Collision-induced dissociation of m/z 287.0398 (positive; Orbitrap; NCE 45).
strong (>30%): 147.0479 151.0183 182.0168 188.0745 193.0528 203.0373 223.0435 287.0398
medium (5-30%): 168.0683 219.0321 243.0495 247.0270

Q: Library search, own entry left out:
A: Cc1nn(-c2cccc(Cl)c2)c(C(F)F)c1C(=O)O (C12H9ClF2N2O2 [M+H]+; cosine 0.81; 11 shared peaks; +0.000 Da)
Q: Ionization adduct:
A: [M+H]+
Q: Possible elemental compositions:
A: C13H13ClFO2P (-0.2 ppm), C12H9ClF2N2O2 (+1.6 ppm), C8H2F4N8 (-4.7 ppm), C12H11FO5S (+4.9 ppm); 26 CHNOPSFCl formulas within 5 ppm
Q: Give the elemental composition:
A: C12H9ClF2N2O2
Q: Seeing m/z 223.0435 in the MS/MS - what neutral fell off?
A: CHFO2
Q: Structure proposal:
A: Cc1nn(-c2ccccc2Cl)c(C(F)F)c1C(=O)O
Q: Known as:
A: 1-(2-chlorophenyl)-5-(difluoromethyl)-3-methyl-1H-pyrazole-4-carboxylic acid
